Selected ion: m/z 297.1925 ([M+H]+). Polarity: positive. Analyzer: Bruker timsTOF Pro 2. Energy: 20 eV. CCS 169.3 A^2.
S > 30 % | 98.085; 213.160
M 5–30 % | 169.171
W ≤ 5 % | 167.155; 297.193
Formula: C14H24N4O3
Smiles: o1nc(C)nc1C1CN(C(CC(C)C)C(=O)O)CCN1C
Name: 4-methyl-2-[4-methyl-3-(3-methyl-1,2,4-oxadiazol-5-yl)piperazin-1-yl]pentanoic acid
